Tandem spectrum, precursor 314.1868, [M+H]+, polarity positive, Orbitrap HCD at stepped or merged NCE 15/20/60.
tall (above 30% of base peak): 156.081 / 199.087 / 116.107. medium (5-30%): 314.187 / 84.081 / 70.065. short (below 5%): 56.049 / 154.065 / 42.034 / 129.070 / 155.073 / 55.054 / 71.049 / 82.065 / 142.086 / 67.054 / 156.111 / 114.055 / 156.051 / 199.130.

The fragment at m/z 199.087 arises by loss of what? C6H13NO
Elemental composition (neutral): C18H23N3O2
rdbe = 9
Predicted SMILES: COC1CCN(C(=O)NCCc2cccc3cccnc23)CC1
